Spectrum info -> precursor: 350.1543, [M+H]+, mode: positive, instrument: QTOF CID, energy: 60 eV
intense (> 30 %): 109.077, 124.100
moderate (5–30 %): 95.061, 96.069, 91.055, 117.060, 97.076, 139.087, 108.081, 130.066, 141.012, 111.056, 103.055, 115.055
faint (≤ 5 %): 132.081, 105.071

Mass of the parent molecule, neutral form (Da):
349.1460
Interpreted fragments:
130.066 C9H8N+, 124.100 C7H12N2+, 109.077 C6H9N2+, 108.081 C7H10N+, 97.076 C5H9N2+, 96.069 C5H8N2+, 95.061 C5H7N2+, 91.055 C7H7+
To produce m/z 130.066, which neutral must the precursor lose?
C8H16N2O3S
Identify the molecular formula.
C17H23N3O3S
Proposed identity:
4-[(1-ethyl-3,5-dimethyl-1H-pyrazol-4-yl)sulfonyl]-2-phenylmorpholine
Assigned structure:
CCn1nc(C)c(S(=O)(=O)N2CCOC(c3ccccc3)C2)c1C
